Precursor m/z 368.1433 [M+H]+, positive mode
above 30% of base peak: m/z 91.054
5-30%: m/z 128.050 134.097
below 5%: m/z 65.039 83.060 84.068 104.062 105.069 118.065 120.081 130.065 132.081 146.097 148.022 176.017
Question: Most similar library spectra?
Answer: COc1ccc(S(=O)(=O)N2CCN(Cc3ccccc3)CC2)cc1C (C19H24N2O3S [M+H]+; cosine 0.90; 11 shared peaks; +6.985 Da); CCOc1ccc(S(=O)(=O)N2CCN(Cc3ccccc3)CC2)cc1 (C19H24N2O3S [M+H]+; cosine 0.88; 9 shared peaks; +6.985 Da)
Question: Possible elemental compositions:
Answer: C11H23FN7O2PS (+1.3 ppm), C20H21N3O2S (+1.6 ppm), C14H24Cl2FN5O (+5.0 ppm), C17H25N3O2S2 (-7.6 ppm), C17H22F5NS (-9.0 ppm); 87 CHNOPSFCl formulas within 10 ppm
Question: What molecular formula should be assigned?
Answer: C20H21N3O2S
Question: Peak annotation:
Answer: 134.097 C9H12N+, 128.050 C9H6N+, 120.081 C8H10N+, 118.065 C8H8N+, 91.054 C7H7+
Question: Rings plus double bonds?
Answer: 12
Question: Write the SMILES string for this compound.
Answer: O=S(=O)(c1cccc2cccnc12)N1CCN(Cc2ccccc2)CC1
Question: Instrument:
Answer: Bruker timsTOF Pro 2
Question: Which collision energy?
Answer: 60 eV
Question: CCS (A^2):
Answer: 186.0
